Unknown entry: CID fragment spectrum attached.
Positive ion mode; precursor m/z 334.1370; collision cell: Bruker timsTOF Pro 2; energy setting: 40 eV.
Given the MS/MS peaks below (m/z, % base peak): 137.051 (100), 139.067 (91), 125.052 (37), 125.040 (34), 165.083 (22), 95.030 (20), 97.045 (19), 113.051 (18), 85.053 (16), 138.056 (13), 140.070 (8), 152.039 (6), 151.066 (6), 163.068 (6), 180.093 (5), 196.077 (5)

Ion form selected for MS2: [M+H]+. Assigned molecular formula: C17H17F2N3O2. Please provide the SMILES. O=C(COc1ccc(F)cc1)N1CCN(c2ncccc2F)CC1.
